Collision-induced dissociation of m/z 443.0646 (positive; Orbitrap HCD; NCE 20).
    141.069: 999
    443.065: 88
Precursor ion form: [M+H]+
Which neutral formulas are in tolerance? C22H19ClN2O2S2 (-0.7 ppm), C17H19ClF3O6P (+3.0 ppm), C11H22Cl2FN4O7P (-3.2 ppm), C21H13F6O2P (+3.6 ppm), C12H20F2O13S (-4.4 ppm); 186 CHNOPSFCl formulas within 5 ppm
Give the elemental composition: C22H19ClN2O2S2
Top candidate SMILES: O=S1(=O)CC2N=C(SCc3cccc4ccccc34)N(c3ccc(Cl)cc3)C2C1
